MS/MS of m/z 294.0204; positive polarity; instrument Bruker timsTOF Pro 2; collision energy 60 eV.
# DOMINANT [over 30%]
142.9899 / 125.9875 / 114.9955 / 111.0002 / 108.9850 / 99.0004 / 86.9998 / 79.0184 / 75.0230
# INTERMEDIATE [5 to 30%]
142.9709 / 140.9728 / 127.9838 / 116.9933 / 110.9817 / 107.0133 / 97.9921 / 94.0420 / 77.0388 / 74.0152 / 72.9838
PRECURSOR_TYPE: [M+H]+
exact_mass_neutral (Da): 293.0125
Formula: C10H12ClNO5S
Main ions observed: 111.0002 C6H4Cl+, 108.9850 C6H2Cl+, 99.0004 C5H4Cl+, 77.0388 C6H5+, 75.0230 C6H3+, 74.0152 C6H2+
Substructures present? carboxylic acid; sulfonamide; benzene ring; aryl chloride
Structure, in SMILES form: CCNS(=O)(=O)c1ccc(OCC(=O)O)c(Cl)c1
